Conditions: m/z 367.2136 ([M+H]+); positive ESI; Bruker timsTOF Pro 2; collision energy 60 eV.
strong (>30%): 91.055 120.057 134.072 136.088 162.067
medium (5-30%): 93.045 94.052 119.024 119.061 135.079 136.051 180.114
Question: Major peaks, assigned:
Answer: 136.088 C7H10N3+, 120.057 C6H6N3+, 91.055 C7H7+
Question: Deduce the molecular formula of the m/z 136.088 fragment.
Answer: C7H10N3+
Question: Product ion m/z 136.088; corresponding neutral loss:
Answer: C14H17NO2
Question: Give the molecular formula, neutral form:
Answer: C21H26N4O2
Question: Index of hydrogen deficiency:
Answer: 11
Question: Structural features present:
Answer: aniline nitrogen; urea; benzene ring; pyridine; morpholine
Question: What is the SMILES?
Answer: O=C(Nc1cccnc1N1CCOCC1)NC(Cc1ccccc1)C1CC1
Question: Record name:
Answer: 3-(1-cyclopropyl-2-phenylethyl)-1-[2-(morpholin-4-yl)pyridin-3-yl]urea
